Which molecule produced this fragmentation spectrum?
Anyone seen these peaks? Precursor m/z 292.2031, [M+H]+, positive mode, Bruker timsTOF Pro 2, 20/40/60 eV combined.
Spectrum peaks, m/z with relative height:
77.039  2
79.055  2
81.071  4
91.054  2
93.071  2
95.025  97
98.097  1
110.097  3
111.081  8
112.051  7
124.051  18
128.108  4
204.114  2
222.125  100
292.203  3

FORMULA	C16H25N3O2
SMILES	CCC(CC)n1nccc1C(=O)N1CC2(CCOCC2)C1
